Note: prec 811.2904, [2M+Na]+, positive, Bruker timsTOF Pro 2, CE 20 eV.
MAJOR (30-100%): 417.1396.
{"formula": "C20H21F3N2O3"}
